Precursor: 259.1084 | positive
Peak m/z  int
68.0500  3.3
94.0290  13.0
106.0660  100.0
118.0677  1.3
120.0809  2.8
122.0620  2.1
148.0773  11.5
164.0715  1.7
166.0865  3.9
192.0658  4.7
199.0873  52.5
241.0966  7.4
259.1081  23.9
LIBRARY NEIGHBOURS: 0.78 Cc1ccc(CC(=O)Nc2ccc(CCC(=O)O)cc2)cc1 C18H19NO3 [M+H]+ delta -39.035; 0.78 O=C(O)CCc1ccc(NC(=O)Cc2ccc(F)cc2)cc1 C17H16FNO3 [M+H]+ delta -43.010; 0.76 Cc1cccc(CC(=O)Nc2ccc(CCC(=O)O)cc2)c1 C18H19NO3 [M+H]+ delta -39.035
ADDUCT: [M+H]+
CANDIDATE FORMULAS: C9H17F3N2OS (-1.0 ppm), C6H16ClFN6O2 (+1.5 ppm), C14H14N2O3 (+2.6 ppm), C12H19O4P (-3.8 ppm), C11H18ClF3O (+5.0 ppm); 25 CHNOPSFCl formulas within 10 ppm
FORMULA: C14H14N2O3
FRAGMENTS: 199.0873 C12H11N2O+, 106.0660 C7H8N+, 94.0290 C5H4NO+
SMILES: O=C(O)CCc1ccc(NC(=O)c2ccc[nH]2)cc1
INSTRUMENT: Bruker timsTOF Pro 2
COLLISION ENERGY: 20 eV
CCS: 162.2
